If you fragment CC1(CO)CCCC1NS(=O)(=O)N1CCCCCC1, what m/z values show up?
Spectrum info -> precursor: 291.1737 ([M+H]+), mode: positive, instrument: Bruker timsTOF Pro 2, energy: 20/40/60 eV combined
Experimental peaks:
# DOMINANT (30-100%)
95.0863	98.0971	162.0588	177.0696	179.0853	273.1639	291.1745
# INTERMEDIATE (5-30%)
67.0550	70.0659	93.0706	109.0073	110.0971
CCS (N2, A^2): 163.5
